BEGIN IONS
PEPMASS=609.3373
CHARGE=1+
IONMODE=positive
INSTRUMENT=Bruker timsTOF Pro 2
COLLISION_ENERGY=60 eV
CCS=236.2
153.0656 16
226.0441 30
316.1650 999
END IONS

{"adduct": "[2M+Na]+", "neutral_mass": "293.1739", "formula": "C15H23N3O3", "smiles": "C1CC(COC)(C(=O)N2CCOC(c3cnn(C)c3)C2)C1"}
